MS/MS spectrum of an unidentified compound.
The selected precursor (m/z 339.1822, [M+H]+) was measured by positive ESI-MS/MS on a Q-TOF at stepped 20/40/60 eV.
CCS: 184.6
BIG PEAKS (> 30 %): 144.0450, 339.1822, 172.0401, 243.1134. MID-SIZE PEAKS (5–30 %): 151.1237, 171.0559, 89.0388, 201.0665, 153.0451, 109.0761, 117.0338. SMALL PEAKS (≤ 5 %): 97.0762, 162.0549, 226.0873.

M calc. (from [M+H]+): 339.1822 - 1.0073 = 338.1749 Da
39 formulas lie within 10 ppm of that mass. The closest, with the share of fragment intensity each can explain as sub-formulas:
C11H24ClFN8O +1.1 ppm, 83%
C10H24FN8O2P +1.6 ppm, 90%
C19H22N4O2 +1.9 ppm, 100%
Best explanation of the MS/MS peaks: C19H22N4O2 (+1.9 ppm, RDBE 11).
Main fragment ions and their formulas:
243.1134 C14H15N2O2+, loss of C5H8N2
201.0665 C11H9N2O2+, loss of C8H14N2
172.0401 C10H6NO2+, loss of C9H17N3
171.0559 C10H7N2O+, loss of C9H16N2O
153.0451 C10H5N2+, loss of C9H18N2O2
151.1237 C9H15N2+, loss of C10H8N2O2
144.0450 C9H6NO+, loss of C10H17N3O
109.0761 C6H9N2+, loss of C13H14N2O2
Result: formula C19H22N4O2, SMILES Cc1cc(C)n(CC(C)CNC(=O)c2cc3ccccc3c(=O)[nH]2)n1
